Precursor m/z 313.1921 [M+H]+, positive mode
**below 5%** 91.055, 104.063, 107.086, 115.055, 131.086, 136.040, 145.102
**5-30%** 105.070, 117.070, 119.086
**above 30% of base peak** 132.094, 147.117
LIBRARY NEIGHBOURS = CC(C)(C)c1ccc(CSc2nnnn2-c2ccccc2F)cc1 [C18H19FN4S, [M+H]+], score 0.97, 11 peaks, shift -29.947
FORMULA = C19H24N2O2
SMILES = Cc1cc(=O)c(C(=O)N(C)Cc2ccc(C(C)(C)C)cc2)c[nH]1
INSTRUMENT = Bruker timsTOF Pro 2
COLLISION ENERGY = 40 eV
CCS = 182.2
